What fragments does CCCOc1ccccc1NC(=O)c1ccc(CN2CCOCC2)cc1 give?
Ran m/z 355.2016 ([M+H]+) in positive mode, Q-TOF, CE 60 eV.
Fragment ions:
198.0923 143 C13H12NO+
197.0841 96 C13H11NO+
183.0777 141
118.0423 450 C8H6O+
108.0454 166 C6H6NO+
90.0472 999 C7H6+
89.0396 363 C7H5+
80.0508 233 C5H6N+
